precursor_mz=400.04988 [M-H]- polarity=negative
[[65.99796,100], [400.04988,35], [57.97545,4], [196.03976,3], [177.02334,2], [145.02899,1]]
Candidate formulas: C15H17ClF4NO3P (+0.2 ppm), C15H12ClN9OS (-0.6 ppm), C15H18Cl2N5O2P (-0.9 ppm), C11H23Cl2F2N3O2S2 (-1.3 ppm), C20H11N5O3S (-2.8 ppm); 100 CHNOPSFCl formulas within 5 ppm
Write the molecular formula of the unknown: C20H11N5O3S
Functional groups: thioether, benzene ring, pyridine
Report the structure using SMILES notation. N=C1C(=Cc2coc3ccccc3c2=O)C(=O)N=C2SC(c3ccncc3)=NN12
Instrument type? Orbitrap ID-X, MSn scans merged into one pseudo-MS2
Energy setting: stepped or merged NCE 20/30/40/60
